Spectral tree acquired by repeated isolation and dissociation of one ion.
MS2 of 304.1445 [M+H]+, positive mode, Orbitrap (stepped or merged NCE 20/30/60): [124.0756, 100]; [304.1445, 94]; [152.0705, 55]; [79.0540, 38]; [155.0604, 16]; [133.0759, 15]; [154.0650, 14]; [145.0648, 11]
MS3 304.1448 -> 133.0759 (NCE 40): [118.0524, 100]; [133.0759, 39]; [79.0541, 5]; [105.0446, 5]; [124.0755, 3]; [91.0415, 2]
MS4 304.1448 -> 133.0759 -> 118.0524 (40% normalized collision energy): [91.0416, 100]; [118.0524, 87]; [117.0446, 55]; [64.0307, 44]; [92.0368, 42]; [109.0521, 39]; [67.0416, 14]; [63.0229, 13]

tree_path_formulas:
C19H18N3O+ -(C11H9NO)-> C8H9N2+ -(CH3)-> C7H6N2+
Suggest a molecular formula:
C19H17N3O
Proposed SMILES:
CCc1ccc(C(=O)NN=Cc2ccc3ccccc3c2)nc1
